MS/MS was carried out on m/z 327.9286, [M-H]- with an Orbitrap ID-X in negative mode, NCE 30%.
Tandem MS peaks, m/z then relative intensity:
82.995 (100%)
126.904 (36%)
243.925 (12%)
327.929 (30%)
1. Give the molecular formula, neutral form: C11H8INOS
2. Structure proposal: O=C(Nc1ccc(I)cc1)c1cccs1
